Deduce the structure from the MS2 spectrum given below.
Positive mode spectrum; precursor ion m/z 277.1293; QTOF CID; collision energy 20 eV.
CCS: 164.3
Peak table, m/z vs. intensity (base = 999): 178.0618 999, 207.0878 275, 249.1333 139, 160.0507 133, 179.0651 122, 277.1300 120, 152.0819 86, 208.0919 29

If [M+H-NH3]+ is correct, the neutral compound is 277.1293 + 16.0193 = 293.1486 Da.
At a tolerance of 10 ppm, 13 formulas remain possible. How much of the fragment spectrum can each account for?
C13H19N5O3 -0.7 ppm, 92%
C8H20ClN9O +2.2 ppm, 84%
C11H24N3O4P -6.4 ppm, 92%
C12H24ClN3O3 -7.0 ppm, 84%
C11H18F3N5O +7.6 ppm, 86%
Coverage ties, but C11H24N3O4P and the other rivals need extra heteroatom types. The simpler C13H19N5O3 is right (-0.7 ppm; RDBE 7).
Peak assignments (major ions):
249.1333 C12H17N4O2+, loss of carbon monoxide (CO)
207.0878 C9H11N4O2+, loss of C4H6O
178.0618 C8H8N3O2+, loss of C5H9NO
160.0507 C8H6N3O+, loss of C5H11NO2
152.0819 C7H10N3O+, loss of C6H7NO2
Matched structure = 6-{[(2-carbamoyl-2,2-dimethylethyl)carbamoyl]amino}-N-methylpyridine-2-carboxamide, C13H19N5O3, CNC(=O)c1cccc(NC(=O)NCC(C)(C)C(N)=O)n1
